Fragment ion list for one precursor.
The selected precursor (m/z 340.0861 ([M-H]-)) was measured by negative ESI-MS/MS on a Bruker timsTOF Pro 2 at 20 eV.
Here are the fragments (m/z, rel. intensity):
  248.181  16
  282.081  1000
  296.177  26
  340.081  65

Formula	C15H19NO6S
Smiles	O=C(O)COc1ccc(S(=O)(=O)N2CCOCC3(CC3)C2)cc1
